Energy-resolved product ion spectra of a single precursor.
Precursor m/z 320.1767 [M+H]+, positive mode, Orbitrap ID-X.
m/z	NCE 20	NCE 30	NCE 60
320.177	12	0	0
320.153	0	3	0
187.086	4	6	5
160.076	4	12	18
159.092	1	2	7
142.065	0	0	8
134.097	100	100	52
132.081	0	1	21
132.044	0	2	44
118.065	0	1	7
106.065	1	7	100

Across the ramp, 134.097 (C9H12N+) is the base peak at the low end and 106.065 (C7H8N+) at the high end.
Fragments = 160.076 C10H10NO+; 134.097 C9H12N+; 132.081 C9H10N+; 132.044 C8H6NO+; 106.065 C7H8N+
Formula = C20H21N3O
Smiles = c1cccc2c1N(C(=O)Nc1cn(CC)c3ccccc13)CCC2
